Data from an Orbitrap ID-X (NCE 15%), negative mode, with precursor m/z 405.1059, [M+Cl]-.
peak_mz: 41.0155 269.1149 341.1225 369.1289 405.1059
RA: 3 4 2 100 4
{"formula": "C15H17F3N6O2", "fragments": "369.1289 C15H16F3N6O2-; 269.1149 C13H13N6O-", "neutral_losses": "ClH (hydrogen chloride) to 369.1289", "smiles": "O=C(Nc1ccc(-n2cnnn2)cc1)N1CCCC(OCC(F)(F)F)C1"}
